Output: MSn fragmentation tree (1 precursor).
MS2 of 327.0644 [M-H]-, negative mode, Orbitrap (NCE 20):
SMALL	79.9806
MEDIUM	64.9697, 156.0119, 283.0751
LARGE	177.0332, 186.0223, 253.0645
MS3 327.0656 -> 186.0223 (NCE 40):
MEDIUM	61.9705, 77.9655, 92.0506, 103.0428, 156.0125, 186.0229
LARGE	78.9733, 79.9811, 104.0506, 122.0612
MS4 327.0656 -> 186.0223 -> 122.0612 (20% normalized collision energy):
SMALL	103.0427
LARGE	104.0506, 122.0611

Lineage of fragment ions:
C13H15N2O6S- -(C6H7NO3)-> C7H8NO3S-
{"formula": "C13H16N2O6S", "smiles": "COc1ccc(S(=O)(=O)NC2CC(=O)N(C)C2)cc1C(=O)O"}
